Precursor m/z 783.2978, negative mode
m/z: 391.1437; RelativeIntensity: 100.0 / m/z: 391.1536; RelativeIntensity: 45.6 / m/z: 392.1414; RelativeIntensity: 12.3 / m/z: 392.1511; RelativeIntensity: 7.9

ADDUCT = [2M-H]-
FORMULA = C23H21FN2O3
INSTRUMENT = Bruker timsTOF Pro 2
COLLISION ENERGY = 20 eV
CCS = 275.4
